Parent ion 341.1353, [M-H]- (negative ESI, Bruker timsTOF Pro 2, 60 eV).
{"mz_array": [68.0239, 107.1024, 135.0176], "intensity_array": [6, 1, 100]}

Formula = C14H17F3N6O
Fragments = 135.0176 C4H2F3N2-, 68.0239 C2H2N3-
Groups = amide; pyrazole; trifluoromethyl
Name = 1-cyclopropyl-N-[3-(1H-1,2,4-triazol-1-yl)butan-2-yl]-3-(trifluoromethyl)-1H-pyrazole-5-carboxamide
Smiles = CC(NC(=O)c1cc(C(F)(F)F)nn1C1CC1)C(C)n1cncn1
